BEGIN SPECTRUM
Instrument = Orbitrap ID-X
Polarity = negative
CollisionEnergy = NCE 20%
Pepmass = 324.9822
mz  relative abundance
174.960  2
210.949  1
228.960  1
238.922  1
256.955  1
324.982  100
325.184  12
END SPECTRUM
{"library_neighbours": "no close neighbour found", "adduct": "[M-H]-", "formula": "C10H12Cl2N2O4S", "smiles": "Clc1cc(Cl)c(O)cc1NS(=O)(=O)N1CCOCC1"}
